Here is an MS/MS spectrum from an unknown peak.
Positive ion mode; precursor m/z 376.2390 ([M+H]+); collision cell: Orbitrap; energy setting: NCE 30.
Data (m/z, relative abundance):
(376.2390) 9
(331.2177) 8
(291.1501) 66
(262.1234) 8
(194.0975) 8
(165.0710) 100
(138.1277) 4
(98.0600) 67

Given [M+H]+, one obtains M = 376.2390 - 1.0073 = 375.2317 Da.
15 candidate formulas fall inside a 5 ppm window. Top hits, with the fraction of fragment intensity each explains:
C18H34ClF4N +0.4 ppm, 63%
C16H31ClFN7 +1.0 ppm, 71%
C21H30FN3O2 -1.3 ppm, 100%
C24H29N3O +1.8 ppm, 59%
C14H27F2N9O +2.8 ppm, 72%
The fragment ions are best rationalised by C21H30FN3O2 (delta -1.3 ppm, RDBE 8).
Working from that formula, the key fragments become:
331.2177 C20H28FN2O+, loss of formamide (or NH3 + CO) (CH3NO)
291.1501 C16H20FN2O2+, loss of piperidine (C5H11N)
262.1234 C15H17FNO2+, loss of C6H14N2
165.0710 C10H10FO+, loss of C11H21N3O
98.0600 C5H8NO+, loss of C16H23FN2O
Which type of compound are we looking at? Carbonyl compounds
On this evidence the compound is Pipamperone (C21H30FN3O2), SMILES NC(=O)C1(N2CCCCC2)CCN(CCCC(=O)c2ccc(F)cc2)CC1.
